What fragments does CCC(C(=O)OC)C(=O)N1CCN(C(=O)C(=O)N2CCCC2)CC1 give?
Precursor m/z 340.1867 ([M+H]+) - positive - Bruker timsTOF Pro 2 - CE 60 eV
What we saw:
68.998 0.09 <C3HO2+>
70.066 0.06 <C4H8N+>
71.061 0.03 <C3H7N2+>
83.061 0.03 <C4H7N2+>
84.069 0.03 <C4H8N2+>
85.076 0.04 <C4H9N2+>
97.029 0.18 <C5H5O2+>
98.060 1.00 <C5H8NO+>
113.071 0.15 <C5H9N2O+>
169.098 0.03 <C8H13N2O2+>
